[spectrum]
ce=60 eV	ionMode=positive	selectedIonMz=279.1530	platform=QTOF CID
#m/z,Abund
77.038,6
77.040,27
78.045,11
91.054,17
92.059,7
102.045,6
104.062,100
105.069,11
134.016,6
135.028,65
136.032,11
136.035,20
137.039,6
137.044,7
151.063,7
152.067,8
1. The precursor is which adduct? [M+H]+
2. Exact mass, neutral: 278.1453
3. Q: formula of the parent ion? C15H23N2OS+
4. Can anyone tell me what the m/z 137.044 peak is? C8H9S+
5. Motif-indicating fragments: 91.054 = benzyl/tropylium, 77.038 = phenyl
6. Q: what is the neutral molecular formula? C15H22N2OS
7. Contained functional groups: urea, thioether, benzene ring
8. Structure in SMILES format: CSc1ccc(C(C)NC(=O)NC2CCCC2)cc1
